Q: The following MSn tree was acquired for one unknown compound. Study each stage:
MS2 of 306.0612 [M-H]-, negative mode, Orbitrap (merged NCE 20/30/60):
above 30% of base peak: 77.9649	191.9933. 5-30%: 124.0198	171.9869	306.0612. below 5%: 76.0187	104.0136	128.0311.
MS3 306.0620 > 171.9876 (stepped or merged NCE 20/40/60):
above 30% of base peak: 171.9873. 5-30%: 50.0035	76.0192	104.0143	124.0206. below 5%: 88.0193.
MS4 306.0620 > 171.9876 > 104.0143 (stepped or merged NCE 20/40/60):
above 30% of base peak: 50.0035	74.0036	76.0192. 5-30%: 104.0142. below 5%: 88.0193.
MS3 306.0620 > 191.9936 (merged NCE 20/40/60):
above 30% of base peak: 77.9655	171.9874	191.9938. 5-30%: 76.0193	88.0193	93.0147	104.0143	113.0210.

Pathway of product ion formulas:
C12H14F2NO4S- -(C6H11FO2)-> C6H3FNO2S-
C12H14F2NO4S- -(C6H10O2)-> C6H4F2NO2S-
- Neutral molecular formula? C12H15F2NO4S
- Give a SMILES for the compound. c1(F)ccc(S(=O)(=O)NCC(C)(CC)C(=O)O)c(F)c1
